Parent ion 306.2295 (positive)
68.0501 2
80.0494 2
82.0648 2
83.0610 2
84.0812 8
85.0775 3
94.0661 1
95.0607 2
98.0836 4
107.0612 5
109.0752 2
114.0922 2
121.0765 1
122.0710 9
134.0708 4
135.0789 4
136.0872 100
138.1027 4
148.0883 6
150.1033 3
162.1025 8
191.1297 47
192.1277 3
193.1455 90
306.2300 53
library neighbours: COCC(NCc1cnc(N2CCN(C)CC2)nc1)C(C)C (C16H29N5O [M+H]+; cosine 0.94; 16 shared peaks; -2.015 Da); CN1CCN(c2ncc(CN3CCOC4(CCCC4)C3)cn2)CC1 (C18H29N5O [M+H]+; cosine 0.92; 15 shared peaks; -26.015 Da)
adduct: [M+H]+
neutral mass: 305.2216
candidate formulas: C16H27N5O (+2.2 ppm), C14H32N3O2P (-3.2 ppm), C15H32ClN3O (-3.8 ppm); 7 CHNOPSFCl formulas within 10 ppm
formula: C16H27N5O
fragments: 193.1455 C10H17N4+; 191.1297 C10H15N4+; 162.1025 C9H12N3+; 148.0883 C8H10N3+; 136.0872 C7H10N3+; 134.0708 C7H8N3+; 122.0710 C6H8N3+; 84.0812 C5H10N+
smiles: CN1CCN(c2ncc(CNC3CCC(O)CC3)cn2)CC1
name: 4-({[2-(4-methylpiperazin-1-yl)pyrimidin-5-yl]methyl}amino)cyclohexan-1-ol
instrument: Bruker timsTOF Pro 2
collision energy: stepped 20/40/60 eV
ccs: 187.9
